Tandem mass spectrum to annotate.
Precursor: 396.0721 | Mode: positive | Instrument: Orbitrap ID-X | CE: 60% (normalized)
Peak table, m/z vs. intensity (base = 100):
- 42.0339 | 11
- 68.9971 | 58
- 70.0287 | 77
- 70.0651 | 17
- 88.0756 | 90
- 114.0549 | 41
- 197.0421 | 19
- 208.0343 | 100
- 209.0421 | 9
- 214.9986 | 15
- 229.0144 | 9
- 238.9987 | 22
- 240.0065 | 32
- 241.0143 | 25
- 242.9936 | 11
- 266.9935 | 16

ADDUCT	[M+H]+
FORMULA	C21H17NO3S2
SMILES	O=c1cc(-c2cccc3c2Sc2ccccc2S3)oc(N2CCOCC2)c1
